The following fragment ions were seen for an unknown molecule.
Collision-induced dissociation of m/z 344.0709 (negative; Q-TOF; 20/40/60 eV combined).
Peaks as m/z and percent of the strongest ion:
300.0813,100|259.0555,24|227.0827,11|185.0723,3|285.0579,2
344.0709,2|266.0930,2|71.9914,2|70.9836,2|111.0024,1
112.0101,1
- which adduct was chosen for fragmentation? [M-H]-
- What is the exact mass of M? 345.0783
- Molecular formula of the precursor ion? C16H14N3O4S-
- What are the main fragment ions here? 300.0813 C15H14N3O2S-, 259.0555 C13H11N2O2S-
- Calculated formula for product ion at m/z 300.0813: C15H14N3O2S-
- So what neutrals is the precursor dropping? CO2 (carbon dioxide) to 300.0813
- Which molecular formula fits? C16H15N3O4S
- What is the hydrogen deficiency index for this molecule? 11
- Structural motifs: carboxylic acid, amide, lactam, benzene ring, thiazole
- Any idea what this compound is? 2-{[(1-methyl-2-oxo-1,2,3,4-tetrahydroquinolin-6-yl)formamido]methyl}-1,3-thiazole-4-carboxylic acid
- Propose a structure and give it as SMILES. C1CC(=O)N(C)c2ccc(C(=O)NCc3nc(C(=O)O)cs3)cc21
